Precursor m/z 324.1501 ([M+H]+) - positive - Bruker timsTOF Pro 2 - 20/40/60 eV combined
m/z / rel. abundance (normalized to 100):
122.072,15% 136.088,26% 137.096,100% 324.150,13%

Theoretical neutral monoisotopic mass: 323.1416
Fragmentation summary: 136.088 C7H10N3+; 122.072 C6H8N3+
What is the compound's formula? C14H21N5O2S
How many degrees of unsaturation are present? 7
Top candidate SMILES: CC(C)Cn1cnc(S(=O)(=O)Nc2ccc(N(C)C)cn2)c1
